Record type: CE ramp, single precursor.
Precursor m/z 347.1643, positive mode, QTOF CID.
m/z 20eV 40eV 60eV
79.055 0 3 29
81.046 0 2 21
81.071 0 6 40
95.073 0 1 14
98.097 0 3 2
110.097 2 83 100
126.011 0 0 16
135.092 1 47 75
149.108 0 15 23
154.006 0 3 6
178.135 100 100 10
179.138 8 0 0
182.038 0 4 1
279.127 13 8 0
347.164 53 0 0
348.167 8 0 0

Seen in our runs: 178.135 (C10H16N3+) tops the low-energy scan, 110.097 (C7H12N+) tops the high-energy scan.
In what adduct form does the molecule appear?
[M+H]+
Molecular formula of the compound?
C18H23ClN4O
Structure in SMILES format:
O=C(CCN1CCC(Cn2cccn2)CC1)Nc1ccccc1Cl
